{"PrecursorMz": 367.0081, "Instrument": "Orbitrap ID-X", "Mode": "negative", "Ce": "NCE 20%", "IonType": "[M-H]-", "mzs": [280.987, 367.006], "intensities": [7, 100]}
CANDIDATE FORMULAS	C16H14Cl2N2O2S (+0.2 ppm), C11H11ClF2N4O4S (-1.0 ppm), C10H12N2O11S (-2.2 ppm), C13H12Cl2F6O (-4.2 ppm); 96 CHNOPSFCl formulas within 5 ppm
FORMULA	C16H14Cl2N2O2S
SMILES	O=C(Nc1cccc(Cl)c1Cl)c1ccc(OC2CCSC2)nc1
